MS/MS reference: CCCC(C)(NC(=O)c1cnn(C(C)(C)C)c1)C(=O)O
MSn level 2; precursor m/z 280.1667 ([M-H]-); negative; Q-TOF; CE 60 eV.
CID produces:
Peak m/z	67.031	123.095	66.034	93.044	66.023	233.157
rel_int	100	51	8	7	7	2
annotation	C3H3N2-	-	C4H4N-	-	C3H2N2-	-
Ion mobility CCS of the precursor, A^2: 179.6
